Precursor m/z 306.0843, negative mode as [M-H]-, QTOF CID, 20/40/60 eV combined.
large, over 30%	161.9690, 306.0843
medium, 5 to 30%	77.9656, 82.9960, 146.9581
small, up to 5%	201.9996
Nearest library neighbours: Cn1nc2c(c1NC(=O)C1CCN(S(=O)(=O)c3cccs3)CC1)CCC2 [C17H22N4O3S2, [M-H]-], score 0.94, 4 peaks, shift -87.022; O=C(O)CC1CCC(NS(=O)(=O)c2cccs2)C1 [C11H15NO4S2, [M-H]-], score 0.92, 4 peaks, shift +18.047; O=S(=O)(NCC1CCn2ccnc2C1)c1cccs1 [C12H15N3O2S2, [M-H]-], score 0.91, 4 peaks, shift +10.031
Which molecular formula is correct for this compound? C12H21NO4S2
Anyone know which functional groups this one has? alcohol, sulfonamide, thiophene
Proposed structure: CC(C)(C)C(O)CC(CO)NS(=O)(=O)c1cccs1
Compound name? N-(1,4-dihydroxy-5,5-dimethylhexan-2-yl)thiophene-2-sulfonamide
